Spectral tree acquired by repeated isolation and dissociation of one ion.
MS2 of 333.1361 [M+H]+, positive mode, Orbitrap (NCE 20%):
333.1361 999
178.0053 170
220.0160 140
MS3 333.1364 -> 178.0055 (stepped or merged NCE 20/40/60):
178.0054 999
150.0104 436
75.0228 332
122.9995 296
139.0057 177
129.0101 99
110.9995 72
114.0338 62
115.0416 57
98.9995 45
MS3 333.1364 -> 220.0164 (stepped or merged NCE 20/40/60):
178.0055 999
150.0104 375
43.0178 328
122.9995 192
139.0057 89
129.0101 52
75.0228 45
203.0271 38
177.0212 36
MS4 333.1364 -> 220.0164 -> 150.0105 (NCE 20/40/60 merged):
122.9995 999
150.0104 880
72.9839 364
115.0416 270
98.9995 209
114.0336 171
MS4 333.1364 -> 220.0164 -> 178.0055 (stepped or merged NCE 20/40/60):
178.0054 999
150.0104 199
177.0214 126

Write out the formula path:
C18H22ClN2O2+ -(C9H17NO)-> C9H5ClNO+
C18H22ClN2O2+ -(C7H15N)-> C11H7ClNO2+ -(C3H2O2)-> C8H5ClN+
C18H22ClN2O2+ -(C7H15N)-> C11H7ClNO2+ -(C2H2O)-> C9H5ClNO+
Formula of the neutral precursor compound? C18H21ClN2O2. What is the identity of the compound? 1-{[3-(2-chlorophenyl)-5-methyl-4-isoxazolyl]carbonyl}-2,6-dimethylpiperidine. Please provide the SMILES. c1cccc(-c2noc(C)c2C(=O)N2C(C)CCCC2C)c1Cl.
